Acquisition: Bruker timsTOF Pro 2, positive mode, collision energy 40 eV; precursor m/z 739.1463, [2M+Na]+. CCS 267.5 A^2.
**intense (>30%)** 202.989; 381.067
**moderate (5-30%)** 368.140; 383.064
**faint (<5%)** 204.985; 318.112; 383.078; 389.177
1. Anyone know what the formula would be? C21H14N2O2S
2. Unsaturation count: 16
3. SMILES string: O=C1C2C3c4ccccc4C(c4ccccc43)C2C(=O)N1c1nccs1
